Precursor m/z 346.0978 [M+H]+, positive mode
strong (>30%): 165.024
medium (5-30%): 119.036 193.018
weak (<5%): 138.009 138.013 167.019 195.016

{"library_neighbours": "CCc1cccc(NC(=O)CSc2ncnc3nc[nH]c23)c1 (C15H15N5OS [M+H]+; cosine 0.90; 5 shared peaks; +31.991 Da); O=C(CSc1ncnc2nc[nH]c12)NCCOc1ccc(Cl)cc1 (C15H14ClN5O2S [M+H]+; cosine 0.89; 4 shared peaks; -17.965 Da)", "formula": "C15H15N5O3S", "precursor_ion": "C15H16N5O3S+", "groups": "amide, methoxy, thioether, benzene ring, imidazole, pyrimidine", "name": "N-(3,4-dimethoxyphenyl)-2-(9H-purin-6-ylsulfanyl)acetamide", "smiles": "c1nc2c(SCC(=O)Nc3ccc(OC)c(OC)c3)ncnc2[nH]1", "instrument": "Bruker timsTOF Pro 2", "collision_energy": "40 eV", "ccs": "182.6"}
